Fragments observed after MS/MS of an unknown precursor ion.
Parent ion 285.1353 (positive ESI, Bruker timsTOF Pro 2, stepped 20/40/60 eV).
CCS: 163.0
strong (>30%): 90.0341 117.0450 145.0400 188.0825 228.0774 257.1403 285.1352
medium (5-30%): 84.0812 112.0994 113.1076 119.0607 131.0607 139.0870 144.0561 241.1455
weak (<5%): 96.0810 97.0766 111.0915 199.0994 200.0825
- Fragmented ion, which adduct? [M+H]+
- Monoisotopic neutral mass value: 284.1273
- Which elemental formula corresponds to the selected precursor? C15H17N4O2+
- Which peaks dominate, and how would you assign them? 228.0774 C12H10N3O2+; 188.0825 C10H10N3O+; 145.0400 C8H5N2O+
- What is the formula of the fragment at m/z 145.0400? C8H5N2O+
- Assign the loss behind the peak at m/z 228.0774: C3H7N
- Formula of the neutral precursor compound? C15H16N4O2
- Note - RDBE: 10
- Substructure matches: amide; lactam; benzene ring; piperazine; imidazole
- Resolved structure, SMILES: O=C(c1nc2ccccc2[nH]1)N1CCN(C2CC2)C(=O)C1
